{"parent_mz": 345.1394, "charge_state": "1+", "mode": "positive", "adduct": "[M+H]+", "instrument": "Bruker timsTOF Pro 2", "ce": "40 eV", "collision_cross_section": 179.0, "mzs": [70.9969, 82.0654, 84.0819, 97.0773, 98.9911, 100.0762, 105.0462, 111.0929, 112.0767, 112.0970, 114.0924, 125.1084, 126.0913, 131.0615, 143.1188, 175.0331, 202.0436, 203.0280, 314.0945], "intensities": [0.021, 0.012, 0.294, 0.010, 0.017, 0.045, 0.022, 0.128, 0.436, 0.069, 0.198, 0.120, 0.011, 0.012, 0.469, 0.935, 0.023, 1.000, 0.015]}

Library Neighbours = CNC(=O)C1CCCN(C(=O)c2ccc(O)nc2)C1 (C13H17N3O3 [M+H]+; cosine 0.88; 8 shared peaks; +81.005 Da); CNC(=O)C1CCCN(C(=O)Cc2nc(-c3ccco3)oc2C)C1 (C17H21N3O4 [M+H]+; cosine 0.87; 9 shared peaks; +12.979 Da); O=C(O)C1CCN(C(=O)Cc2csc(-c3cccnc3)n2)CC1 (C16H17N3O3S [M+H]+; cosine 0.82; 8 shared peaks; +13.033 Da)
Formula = C17H20N4O2S
Precursor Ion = C17H21N4O2S+
Smiles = CNC(=O)C1CCCN(C(=O)Cc2csc(-c3cccnc3)n2)C1
